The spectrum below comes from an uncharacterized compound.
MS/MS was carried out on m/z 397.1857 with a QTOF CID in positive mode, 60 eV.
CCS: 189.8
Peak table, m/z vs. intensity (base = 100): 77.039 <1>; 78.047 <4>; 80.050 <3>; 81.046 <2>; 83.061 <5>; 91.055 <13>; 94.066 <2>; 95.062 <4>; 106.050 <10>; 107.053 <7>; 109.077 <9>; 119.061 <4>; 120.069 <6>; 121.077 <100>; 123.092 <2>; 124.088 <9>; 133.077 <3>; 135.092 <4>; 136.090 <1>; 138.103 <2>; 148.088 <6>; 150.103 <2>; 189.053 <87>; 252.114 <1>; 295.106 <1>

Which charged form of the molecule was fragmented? [M+H]+. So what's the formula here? C19H23F3N4O2. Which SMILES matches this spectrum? CC(=O)NC1CN(Cc2cccc(OCC(F)(F)F)c2)CC1c1nccn1C.
